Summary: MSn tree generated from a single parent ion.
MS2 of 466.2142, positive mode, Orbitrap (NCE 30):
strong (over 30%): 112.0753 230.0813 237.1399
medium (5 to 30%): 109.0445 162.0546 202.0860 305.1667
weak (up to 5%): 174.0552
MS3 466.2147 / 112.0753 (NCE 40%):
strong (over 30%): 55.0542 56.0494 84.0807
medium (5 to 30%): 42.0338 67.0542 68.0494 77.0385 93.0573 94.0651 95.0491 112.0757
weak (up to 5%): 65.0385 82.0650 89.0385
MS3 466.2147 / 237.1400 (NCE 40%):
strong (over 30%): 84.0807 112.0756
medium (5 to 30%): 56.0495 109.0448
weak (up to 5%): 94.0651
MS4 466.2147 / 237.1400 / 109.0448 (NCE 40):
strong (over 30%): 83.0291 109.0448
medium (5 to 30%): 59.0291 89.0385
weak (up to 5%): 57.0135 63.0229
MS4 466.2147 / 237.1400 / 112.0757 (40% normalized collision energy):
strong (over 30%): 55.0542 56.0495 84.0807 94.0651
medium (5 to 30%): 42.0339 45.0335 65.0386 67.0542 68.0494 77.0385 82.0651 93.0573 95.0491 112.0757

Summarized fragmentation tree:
C26H29FN3O4+, minus C20H19FN2O3 gives C6H10NO+
C26H29FN3O4+, minus C13H11NO3 gives C13H18FN2O+, minus C6H12N2O gives C7H6F+
C26H29FN3O4+, minus C13H11NO3 gives C13H18FN2O+, minus C7H8FN gives C6H10NO+
ADDUCT: [M+H]+
FORMULA: C26H28FN3O4
SMILES: O=C1c2cc(C)ccc2C(=O)N1CCCC(=O)N1CCC(C(=O)NCc2ccc(F)cc2)CC1
